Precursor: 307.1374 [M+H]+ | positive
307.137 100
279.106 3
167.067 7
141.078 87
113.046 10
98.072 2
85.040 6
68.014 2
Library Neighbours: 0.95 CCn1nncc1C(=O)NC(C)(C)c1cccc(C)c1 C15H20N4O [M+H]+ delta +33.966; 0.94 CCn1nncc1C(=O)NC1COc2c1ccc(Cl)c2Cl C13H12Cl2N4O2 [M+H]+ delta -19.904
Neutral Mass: 306.1292
Formula: C15H16F2N4O
Groups: amide; benzene ring; aryl fluoride
Smiles: O=C(NC1(c2ccc(F)cc2F)CCC1)c1cnnn1CC
Instrument: Bruker timsTOF Pro 2
Collision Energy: 20 eV
Ccs: 172.0
